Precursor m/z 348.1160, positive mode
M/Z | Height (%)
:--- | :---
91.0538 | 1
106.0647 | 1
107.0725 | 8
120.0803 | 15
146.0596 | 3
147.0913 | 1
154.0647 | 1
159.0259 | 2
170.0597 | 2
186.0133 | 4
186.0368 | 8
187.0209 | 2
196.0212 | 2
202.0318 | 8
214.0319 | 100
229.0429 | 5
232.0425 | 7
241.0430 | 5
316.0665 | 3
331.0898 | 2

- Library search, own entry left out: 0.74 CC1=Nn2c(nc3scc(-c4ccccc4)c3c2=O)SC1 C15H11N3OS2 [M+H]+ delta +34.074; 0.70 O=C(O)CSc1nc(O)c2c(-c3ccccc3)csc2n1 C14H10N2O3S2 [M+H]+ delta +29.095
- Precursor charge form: [M+H]+
- Formulas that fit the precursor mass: C12H27ClNO4PS (+0.1 ppm), C20H17N3OS (-1.5 ppm), C17H15F2N3O3 (+1.7 ppm), C17H18FN3O2S (-4.8 ppm); 41 CHNOPSFCl formulas within 5 ppm
- Formula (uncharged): C20H17N3OS
- Structure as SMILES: Cc1cccc(NCc2nc3scc(-c4ccccc4)c3c(=O)[nH]2)c1
- Proposed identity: 5-phenyl-2-(3-toluidinomethyl)thieno[2,3-d]pyrimidin-4(3H)-one
- Instrument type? Orbitrap ID-X
- Energy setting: NCE 60
